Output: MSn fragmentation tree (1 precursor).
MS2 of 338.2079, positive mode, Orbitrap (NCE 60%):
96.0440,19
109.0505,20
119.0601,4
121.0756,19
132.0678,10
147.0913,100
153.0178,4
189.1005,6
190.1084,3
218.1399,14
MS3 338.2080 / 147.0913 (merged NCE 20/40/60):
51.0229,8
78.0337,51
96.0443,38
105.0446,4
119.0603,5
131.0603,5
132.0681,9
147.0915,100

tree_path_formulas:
C18H24N7+, minus C9H13N5 gives C9H11N2+
- Give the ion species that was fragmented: [M+H]+
- Which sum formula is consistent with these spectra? C18H23N7
- Translate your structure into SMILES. CCCc1c(C)nc2ncnn2c1N1CCN(c2ccccn2)CC1
- Common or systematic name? 1-{5-METHYL-6-PROPYL-[1,2,4]TRIAZOLO[1,5-A]PYRIMIDIN-7-YL}-4-(PYRIDIN-2-YL)PIPERAZINE
